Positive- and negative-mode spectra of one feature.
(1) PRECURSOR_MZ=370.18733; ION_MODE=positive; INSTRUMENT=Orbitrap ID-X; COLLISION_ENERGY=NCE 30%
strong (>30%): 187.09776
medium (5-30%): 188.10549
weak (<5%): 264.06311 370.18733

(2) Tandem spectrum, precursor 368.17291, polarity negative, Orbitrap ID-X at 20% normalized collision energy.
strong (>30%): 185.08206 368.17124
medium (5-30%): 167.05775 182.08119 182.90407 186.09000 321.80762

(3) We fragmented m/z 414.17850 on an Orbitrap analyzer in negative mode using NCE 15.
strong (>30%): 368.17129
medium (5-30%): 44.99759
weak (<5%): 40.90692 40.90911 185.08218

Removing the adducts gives 369.1801 from 370.18733 as [M+H]+; 369.1802 from 368.17291 as [M-H]-; 369.1803 from 414.17850 as [M+HCOO]-.
So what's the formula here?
C19H23N5O3
Which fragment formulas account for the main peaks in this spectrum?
from the [M+HCOO]- precursor, 368.17129 C19H22N5O3-
Please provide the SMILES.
COc1cc(NCc2ccc3nc(N)nc(N)c3c2C)cc(OC)c1OC
What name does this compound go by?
trimetrexate
